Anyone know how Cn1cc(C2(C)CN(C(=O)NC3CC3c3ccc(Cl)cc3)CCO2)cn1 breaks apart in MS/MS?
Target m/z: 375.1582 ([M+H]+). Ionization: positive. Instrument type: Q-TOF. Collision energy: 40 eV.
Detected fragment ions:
208.109 | 49 C10H14N3O2+; 190.098 | 76 C10H12N3O+; 182.129 | 100 C9H16N3O+; 164.082 | 45 C8H10N3O+; 146.072 | 52 C8H8N3+; 137.095 | 72; 121.076 | 56 C7H9N2+; 109.040 | 50 C5H5N2O+
